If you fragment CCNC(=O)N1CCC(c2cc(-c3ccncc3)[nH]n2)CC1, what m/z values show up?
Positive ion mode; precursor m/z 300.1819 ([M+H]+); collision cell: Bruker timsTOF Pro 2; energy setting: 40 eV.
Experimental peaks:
# Abundant
229.1459
# Less abundant
172.0877 185.0953 212.1195 227.1296 255.1248
# Low abundance
80.0506 105.0456 121.0770 146.0721 173.0989 186.1027
